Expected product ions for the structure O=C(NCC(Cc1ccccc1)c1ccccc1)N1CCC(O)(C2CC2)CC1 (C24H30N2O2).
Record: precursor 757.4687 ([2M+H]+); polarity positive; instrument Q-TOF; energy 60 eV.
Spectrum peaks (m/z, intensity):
high (> 30 %) at m/z 361.231 [C24H29N2O+], 124.113 [C8H14N+].
mid (5–30 %) at m/z 95.086 [C7H11+], 150.092 [C9H12NO+], 81.069 [C6H9+], 267.152.
low (≤ 5 %) at m/z 142.124 [C8H16NO+].
Ion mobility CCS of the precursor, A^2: 271.6
